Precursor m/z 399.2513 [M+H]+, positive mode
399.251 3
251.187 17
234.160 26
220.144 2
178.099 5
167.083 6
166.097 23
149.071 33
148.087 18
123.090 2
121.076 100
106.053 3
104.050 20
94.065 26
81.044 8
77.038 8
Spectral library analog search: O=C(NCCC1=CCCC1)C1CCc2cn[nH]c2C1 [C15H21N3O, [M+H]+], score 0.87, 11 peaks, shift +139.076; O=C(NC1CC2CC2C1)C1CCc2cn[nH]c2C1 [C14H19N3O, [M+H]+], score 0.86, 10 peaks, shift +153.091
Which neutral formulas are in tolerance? C20H35ClN4O2 (-2.1 ppm), C21H30N6O2 (+2.5 ppm), C16H30F4N6O (+5.8 ppm), C14H35N6O5P (+8.5 ppm); 54 CHNOPSFCl formulas within 10 ppm
Molecular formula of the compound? C21H30N6O2
Determine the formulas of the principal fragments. 234.160 C13H20N3O+; 149.071 C8H9N2O+; 121.076 C7H9N2+
Notes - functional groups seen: amide; imidazole
Molecular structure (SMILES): CC(C)C(CNC(=O)C1CCn2cncc2C1)NC(=O)C1CCn2cncc2C1
Instrument: Bruker timsTOF Pro 2
Which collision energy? 60 eV
CCS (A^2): 190.8
